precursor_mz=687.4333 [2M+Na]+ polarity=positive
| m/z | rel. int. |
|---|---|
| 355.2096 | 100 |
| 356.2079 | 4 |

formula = C18H28N4O2
rdbe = 7
instrument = Bruker timsTOF Pro 2
collision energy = 40 eV
ccs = 255.4
